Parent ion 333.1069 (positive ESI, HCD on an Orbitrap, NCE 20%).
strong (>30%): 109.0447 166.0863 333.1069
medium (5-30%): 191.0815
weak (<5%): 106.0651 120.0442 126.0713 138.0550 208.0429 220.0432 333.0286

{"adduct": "[M+H]+", "neutral_mass": "332.0995", "precursor_ion": "C17H18FN2O2S+", "fragments": "166.0863 C9H12NO2+; 138.0550 C7H8NO2+; 126.0713 C7H9FN+; 109.0447 C7H6F+", "diagnostic_ions": "109.0447 = fluorobenzyl", "formula": "C17H17FN2O2S", "rdbe": "10", "groups": "ester, aniline nitrogen, benzene ring, aryl fluoride", "smiles": "CCOC(=O)c1ccc(NC(=S)NCc2ccc(F)cc2)cc1"}
